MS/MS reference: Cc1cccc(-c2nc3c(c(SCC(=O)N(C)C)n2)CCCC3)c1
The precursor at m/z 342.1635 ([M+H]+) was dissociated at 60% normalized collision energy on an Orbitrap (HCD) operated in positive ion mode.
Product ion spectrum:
strong (above 30% of base peak): 102.0368 / 223.1230 / 237.1387 / 241.0794 / 269.1108 | medium (5-30%): 58.0649 / 72.0440 / 79.0538 / 118.0648 / 221.1073 / 255.0951 / 267.0952
